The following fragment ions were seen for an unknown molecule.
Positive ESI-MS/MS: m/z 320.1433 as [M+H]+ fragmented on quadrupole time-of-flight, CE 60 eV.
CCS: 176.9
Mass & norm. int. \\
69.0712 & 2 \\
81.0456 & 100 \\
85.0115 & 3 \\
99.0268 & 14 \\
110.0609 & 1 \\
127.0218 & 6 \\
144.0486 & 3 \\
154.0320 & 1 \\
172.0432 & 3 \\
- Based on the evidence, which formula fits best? C16H21N3O2S
- Candidate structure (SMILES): O=C1CC2(CCSC2)C(=O)N1Cc1ccn(C2CCCC2)n1
